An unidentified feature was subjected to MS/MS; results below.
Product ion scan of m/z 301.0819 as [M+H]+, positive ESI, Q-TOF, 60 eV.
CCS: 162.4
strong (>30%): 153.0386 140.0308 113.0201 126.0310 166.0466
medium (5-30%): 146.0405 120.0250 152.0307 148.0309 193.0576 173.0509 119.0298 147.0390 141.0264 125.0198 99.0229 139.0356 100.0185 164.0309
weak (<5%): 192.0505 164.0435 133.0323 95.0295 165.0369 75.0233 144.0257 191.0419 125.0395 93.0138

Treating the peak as [M+H]+ leaves a neutral of 301.0819 - 1.0073 = 300.0746 Da.
Within 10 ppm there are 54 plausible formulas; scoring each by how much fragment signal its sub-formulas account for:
C11H8F4N6 -0.1 ppm, 90%
C13H14F2N2O2S +0.7 ppm, 97%
C12H13FN2O6 -3.8 ppm, 93%
C10H21ClN2O2S2 +4.4 ppm, 91%
C13H11F3N2O3 +8.2 ppm, 97%
Fragment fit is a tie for C13H14F2N2O2S and C13H11F3N2O3. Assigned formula C13H14F2N2O2S (+0.7 ppm, RDBE 7).
Working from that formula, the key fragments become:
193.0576 C10H7F2N2+, loss of C3H8O2S
173.0509 C10H6FN2+, loss of C3H9FO2S
164.0309 C9H4F2N+, loss of C4H11NO2S
146.0405 C9H5FN+, loss of C4H10FNO2S
113.0201 C6H3F2+, loss of C7H12N2O2S
95.0295 C6H4F+, loss of C7H11FN2O2S
75.0233 C6H3+, loss of C7H12F2N2O2S
Fragment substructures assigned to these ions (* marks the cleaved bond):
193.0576 *Cc1ccn(-c2ccc(F)cc2F)n1
113.0201 *c1ccc(F)cc1F
The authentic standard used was 1-(2,4-difluorophenyl)-3-[(2-methoxyethanesulfinyl)methyl]-1H-pyrazole, C13H14F2N2O2S, SMILES C(c1ccn(-c2ccc(F)cc2F)n1)S(=O)CCOC.
Record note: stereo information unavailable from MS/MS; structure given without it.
